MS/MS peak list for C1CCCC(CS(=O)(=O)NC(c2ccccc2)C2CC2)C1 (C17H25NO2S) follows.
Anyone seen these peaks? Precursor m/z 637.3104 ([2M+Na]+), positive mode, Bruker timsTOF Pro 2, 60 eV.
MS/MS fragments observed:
m/z       Rel. Int.
-------------------
91.0555   9
116.0628  4
131.0866  100
200.0712  7
330.1501  47
